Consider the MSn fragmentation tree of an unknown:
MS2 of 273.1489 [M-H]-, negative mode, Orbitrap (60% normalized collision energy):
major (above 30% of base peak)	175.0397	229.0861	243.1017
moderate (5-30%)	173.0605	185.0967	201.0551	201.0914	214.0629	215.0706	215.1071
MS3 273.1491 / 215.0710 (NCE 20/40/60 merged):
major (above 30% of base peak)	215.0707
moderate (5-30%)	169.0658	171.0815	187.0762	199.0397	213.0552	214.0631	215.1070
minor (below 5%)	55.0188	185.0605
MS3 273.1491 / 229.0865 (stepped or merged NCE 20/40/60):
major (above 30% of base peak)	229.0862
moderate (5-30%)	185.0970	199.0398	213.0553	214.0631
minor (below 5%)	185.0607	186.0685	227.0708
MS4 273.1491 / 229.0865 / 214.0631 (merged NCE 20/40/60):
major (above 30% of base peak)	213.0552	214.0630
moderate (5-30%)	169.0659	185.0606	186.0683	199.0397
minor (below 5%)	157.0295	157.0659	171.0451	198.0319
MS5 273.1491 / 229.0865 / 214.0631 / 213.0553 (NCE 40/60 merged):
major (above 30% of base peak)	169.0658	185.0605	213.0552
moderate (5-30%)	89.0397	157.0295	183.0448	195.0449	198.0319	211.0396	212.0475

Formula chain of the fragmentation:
C17H21O3-, minus C4H10 gives C13H11O3-
C17H21O3-, minus C3H8 gives C14H13O3-, minus CH3 gives C13H10O3-, minus H gives C13H9O3-
Formula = C17H22O3
Smiles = CCC(C)C=C(C)C=Cc1cc(O)c(C)c(O)c1C=O
